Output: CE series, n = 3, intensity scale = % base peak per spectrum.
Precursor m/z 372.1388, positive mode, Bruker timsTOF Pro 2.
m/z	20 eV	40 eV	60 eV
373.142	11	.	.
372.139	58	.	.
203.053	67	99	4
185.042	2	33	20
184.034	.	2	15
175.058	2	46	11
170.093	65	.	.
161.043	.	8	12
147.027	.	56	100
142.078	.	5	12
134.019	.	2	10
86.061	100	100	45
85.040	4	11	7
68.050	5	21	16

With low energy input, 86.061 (C4H8NO+) is the prominent product ion; with high energy input, 147.027 (C9H7S+) is.
What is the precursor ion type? [M+H]+. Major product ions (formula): 203.053 C12H11OS+; 185.042 C12H9S+; 184.034 C12H8S+; 175.058 C11H11S+; 170.093 C7H12N3O2+; 161.043 C10H9S+; 147.027 C9H7S+; 134.019 C8H6S+. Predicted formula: C19H21N3O3S. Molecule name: 4-(1-benzothiophen-3-yl)-1-[(2R,4R)-4-hydroxy-2-(5-methyl-1,3,4-oxadiazol-2-yl)pyrrolidin-1-yl]butan-1-one. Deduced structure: Cc1nnc(C2CC(O)CN2C(=O)CCCc2csc3ccccc23)o1.
